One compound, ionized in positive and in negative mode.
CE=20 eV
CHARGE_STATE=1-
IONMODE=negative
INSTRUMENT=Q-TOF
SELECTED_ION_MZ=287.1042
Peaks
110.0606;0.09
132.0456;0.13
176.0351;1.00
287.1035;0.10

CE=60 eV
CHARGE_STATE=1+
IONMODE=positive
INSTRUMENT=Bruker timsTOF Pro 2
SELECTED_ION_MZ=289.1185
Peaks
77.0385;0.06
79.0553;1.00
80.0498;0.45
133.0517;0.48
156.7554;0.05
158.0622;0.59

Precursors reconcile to 288.1115 from 287.1042 as [M-H]-, 288.1112 from 289.1185 as [M+H]+.
FORMULA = C15H16N2O4
FRAGMENTS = from the [M-H]- precursor, 176.0351 C9H6NO3-, 132.0456 C8H6NO-, 110.0606 C6H8NO-
SMILES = Cc1ccc(C(=O)O)cc1NC(=O)C1(C#N)CCOCC1
NAME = 3-(4-cyanooxane-4-amido)-4-methylbenzoic acid
